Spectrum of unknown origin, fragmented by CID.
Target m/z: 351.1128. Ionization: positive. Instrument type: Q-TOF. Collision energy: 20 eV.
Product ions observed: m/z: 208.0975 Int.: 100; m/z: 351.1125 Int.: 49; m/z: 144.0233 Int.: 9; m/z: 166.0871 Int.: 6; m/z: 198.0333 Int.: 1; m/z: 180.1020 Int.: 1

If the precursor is [M+H]+, then M = 351.1128 - 1.0073 = 350.1055 Da.
Got 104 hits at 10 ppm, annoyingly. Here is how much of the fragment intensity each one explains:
C13H12F2N8O2 +1.1 ppm, 100%
C15H18N4O4S +1.8 ppm, 100%
C20H15FN2O3 -3.3 ppm, 100%
C15H18N4O4S and C13H12F2N8O2 explain the fragments about equally well. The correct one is C15H18N4O4S (+1.8 ppm, RDBE 9).
Peak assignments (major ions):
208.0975 C11H14NO3+, loss of C4H5N3OS
166.0871 C9H12NO2+, loss of C6H7N3O2S
144.0233 C4H6N3OS+, loss of C11H13NO3
Fragment-to-structure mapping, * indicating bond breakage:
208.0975 *C(=O)CCN1C(=O)C2CCCCC2C1=O
166.0871 *CN1C(=O)C2CCCCC2C1=O
144.0233 *Nc1ncc(C(N)=O)s1
Result: 2-[3-(1,3-dioxo-octahydro-1H-isoindol-2-yl)propanamido]-1,3-thiazole-5-carboxamide | C15H18N4O4S | NC(=O)c1cnc(NC(=O)CCN2C(=O)C3CCCCC3C2=O)s1
